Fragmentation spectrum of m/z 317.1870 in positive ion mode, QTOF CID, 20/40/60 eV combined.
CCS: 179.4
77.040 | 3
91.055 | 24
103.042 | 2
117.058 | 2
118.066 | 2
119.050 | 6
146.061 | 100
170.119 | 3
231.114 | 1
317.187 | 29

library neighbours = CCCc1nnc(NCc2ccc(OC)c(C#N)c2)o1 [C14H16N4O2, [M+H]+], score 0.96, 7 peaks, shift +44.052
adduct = [M+H]+
candidate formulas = C18H24N2O3 (+3.3 ppm), C18H24F4 (-5.3 ppm), C13H25ClN6O (+6.0 ppm), C15H25F5O (-9.0 ppm); 25 CHNOPSFCl formulas within 10 ppm
formula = C18H24N2O3
fragments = 146.061 C9H8NO+; 119.050 C8H7O+; 91.055 C7H7+; 77.040 C6H5+
diagnostic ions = 91.055 = benzyl/tropylium; 77.040 = phenyl
smiles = COc1ccc(CN2CCOCC2C2CCCC2O)cc1C#N
